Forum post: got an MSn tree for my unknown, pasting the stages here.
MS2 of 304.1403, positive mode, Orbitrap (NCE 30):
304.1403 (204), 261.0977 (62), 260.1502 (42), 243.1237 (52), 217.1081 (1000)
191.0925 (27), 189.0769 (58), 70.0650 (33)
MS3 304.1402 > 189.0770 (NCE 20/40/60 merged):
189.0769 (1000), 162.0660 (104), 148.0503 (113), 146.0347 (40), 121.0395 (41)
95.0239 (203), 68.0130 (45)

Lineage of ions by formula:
C14H18N5O3+ -(C5H9NO2)-> C9H9N4O+
Q: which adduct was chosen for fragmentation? [M+H]+
What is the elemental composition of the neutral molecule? C14H17N5O3
Connectivity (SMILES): CCn1cc(C(=O)O)c(=O)c2cnc(N3CCNCC3)nc21
Which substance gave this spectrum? pipemidic acid
